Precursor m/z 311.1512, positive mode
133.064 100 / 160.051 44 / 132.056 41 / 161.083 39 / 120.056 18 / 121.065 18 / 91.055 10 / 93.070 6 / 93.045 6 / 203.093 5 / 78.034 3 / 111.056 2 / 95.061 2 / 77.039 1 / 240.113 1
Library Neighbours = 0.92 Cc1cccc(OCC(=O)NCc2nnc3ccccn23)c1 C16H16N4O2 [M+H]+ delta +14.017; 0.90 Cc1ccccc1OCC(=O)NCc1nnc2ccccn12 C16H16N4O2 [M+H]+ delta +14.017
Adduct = [M+H]+
Candidate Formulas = C8H20FN8O2P (+2.7 ppm), C17H18N4O2 (+3.1 ppm), C13H23FO7 (+3.7 ppm), C17H26OS2 (+4.6 ppm); 32 CHNOPSFCl formulas within 10 ppm
Formula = C17H18N4O2
Precursor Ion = C17H19N4O2+
Fragments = 160.051 C8H6N3O+, 133.064 C9H9O+, 132.056 C7H6N3+
Smiles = n1nc(CN(C)C(=O)COc2ccc(C)cc2)n2ccccc12
Instrument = Bruker timsTOF Pro 2
Collision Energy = 40 eV
Ccs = 165.9
